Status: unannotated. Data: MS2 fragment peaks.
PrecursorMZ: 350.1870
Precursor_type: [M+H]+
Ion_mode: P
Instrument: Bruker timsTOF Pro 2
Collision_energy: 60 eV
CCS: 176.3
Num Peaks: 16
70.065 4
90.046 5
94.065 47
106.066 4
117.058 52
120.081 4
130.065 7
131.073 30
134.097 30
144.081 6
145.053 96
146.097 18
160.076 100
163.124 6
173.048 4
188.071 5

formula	C21H23N3O2
rdbe	12
groups	amide; methoxy; benzene ring; pyridine; indole; pyrrolidine
smiles	COc1ccc2[nH]cc(CC(=O)N3CCCC3c3cccc(C)n3)c2c1
